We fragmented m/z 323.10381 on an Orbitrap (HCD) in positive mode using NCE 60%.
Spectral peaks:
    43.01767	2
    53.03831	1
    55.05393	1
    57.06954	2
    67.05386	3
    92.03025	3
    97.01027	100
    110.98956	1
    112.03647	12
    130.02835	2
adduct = [M+H]+
formula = C13H17F3N2O2S
smiles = O=C(NC1CCOCC1)N(Cc1ccsc1)CC(F)(F)F
